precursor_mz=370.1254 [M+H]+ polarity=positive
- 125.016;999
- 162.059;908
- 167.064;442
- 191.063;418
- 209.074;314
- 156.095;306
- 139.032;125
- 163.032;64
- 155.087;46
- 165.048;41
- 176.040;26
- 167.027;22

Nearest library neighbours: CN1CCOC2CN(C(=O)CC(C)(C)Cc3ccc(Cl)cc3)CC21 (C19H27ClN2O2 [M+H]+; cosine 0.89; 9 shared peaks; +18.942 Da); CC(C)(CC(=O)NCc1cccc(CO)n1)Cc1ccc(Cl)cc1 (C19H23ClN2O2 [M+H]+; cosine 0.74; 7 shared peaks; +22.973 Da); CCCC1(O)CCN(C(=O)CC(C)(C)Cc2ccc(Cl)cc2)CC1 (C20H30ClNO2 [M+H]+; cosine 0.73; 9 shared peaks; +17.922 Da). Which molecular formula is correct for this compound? C18H24ClNO3S. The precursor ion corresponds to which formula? C18H25ClNO3S+. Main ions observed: 209.074 C12H14ClO+, 191.063 C12H12Cl+, 167.064 C10H12Cl+, 163.032 C10H8Cl+, 162.059 C6H12NO2S+, 156.095 C12H12+, 155.087 C12H11+, 125.016 C7H6Cl+. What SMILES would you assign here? CC(C)(CC(=O)N1CC2CCS(=O)(=O)C2C1)Cc1ccc(Cl)cc1. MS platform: Bruker timsTOF Pro 2. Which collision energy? 40 eV.
